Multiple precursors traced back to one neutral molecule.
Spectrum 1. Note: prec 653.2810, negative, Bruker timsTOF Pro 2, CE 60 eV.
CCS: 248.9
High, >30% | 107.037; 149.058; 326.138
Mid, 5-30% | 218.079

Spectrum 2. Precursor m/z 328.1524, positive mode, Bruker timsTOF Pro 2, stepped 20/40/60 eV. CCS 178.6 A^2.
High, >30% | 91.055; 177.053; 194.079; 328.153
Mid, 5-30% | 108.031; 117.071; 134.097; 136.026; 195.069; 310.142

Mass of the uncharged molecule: 327.1441 from 653.2810 as [2M-H]-; 327.1451 from 328.1524 as [M+H]+.
{"formula": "C15H17N7O2", "fragments": "from the [M+H]+ precursor, 194.079 C6H8N7O+; 177.053 C6H5N6O+; 134.097 C9H12N+; 117.071 C9H9+; 91.055 C7H7+", "smiles": "Cc1nc(C(=O)NC(CO)Cc2ccccc2)nn1-c1nnc[nH]1", "name": "N-(1-hydroxy-3-phenylpropan-2-yl)-5-methyl-1-(4H-1,2,4-triazol-3-yl)-1H-1,2,4-triazole-3-carboxamide"}
